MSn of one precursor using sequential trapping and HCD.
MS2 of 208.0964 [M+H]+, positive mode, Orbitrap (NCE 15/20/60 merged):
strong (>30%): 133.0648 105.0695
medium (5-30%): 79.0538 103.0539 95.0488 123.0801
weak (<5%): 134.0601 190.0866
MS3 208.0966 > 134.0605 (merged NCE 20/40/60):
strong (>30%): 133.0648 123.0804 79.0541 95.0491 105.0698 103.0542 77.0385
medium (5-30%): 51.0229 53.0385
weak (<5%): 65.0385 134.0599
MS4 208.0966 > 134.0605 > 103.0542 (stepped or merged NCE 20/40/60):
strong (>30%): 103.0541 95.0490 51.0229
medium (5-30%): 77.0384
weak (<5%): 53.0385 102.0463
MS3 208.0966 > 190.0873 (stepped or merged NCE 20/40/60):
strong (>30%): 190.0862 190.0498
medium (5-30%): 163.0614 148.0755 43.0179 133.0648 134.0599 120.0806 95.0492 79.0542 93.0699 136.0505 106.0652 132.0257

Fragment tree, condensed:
C11H14NO3+ -(C3H6O2)-> C8H8NO+ -(HNO)-> C8H7+
C11H14NO3+ -(H2O)-> C11H12NO2+
FORMULA	C11H13NO3
SMILES	Cc1cc(C)cc(C(=O)NCC(=O)O)c1
NAME	3,5-dimethylbenzoic acid glycine
